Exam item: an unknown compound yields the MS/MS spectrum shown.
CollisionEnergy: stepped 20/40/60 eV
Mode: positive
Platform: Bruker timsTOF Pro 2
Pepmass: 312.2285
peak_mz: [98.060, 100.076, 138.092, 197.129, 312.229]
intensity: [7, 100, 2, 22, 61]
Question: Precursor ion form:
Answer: [M+H]+
Question: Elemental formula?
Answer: C16H29N3O3
Question: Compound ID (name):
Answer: N-[2-(2,2-dimethylmorpholin-4-yl)ethyl]-N-methyl-2-(6-oxopiperidin-2-yl)acetamide
Question: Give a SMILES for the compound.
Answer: CN(CCN1CCOC(C)(C)C1)C(=O)CC1CCCC(=O)N1
